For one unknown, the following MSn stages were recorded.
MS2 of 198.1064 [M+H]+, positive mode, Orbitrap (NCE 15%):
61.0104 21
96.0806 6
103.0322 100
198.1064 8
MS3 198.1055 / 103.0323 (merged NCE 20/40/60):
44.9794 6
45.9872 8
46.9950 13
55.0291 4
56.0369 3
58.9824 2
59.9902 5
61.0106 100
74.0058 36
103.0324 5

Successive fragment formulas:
C9H16N3S+, minus C6H9N gives C3H7N2S+
1. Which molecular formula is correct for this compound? C9H15N3S
2. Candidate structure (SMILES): C#CC(C)(C)N1CN=C(SC)NC1
